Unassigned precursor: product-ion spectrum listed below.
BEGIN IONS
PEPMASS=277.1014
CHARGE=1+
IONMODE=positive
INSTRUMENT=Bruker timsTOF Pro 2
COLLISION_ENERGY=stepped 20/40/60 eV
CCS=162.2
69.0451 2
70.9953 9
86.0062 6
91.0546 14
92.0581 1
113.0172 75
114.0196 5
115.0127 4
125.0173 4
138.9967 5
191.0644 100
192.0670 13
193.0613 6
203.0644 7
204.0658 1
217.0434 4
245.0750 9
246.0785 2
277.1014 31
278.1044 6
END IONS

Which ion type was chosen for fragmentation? [M+H]+. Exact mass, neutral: 276.0932. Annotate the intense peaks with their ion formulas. 245.0750 C13H13N2OS+; 217.0434 C11H9N2OS+; 203.0644 C11H11N2S+; 191.0644 C10H11N2S+; 138.9967 C5H3N2OS+; 113.0172 C4H5N2S+; 91.0546 C7H7+; 86.0062 C3H4NS+. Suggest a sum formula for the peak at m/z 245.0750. C13H13N2OS+. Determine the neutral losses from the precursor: CH4O (methanol) to 245.0750. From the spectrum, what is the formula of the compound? C14H16N2O2S. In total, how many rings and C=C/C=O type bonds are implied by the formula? 8. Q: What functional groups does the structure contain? amide; methoxy; benzene ring; thiazole. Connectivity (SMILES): COCCC(=O)Nc1nc(Cc2ccccc2)cs1.
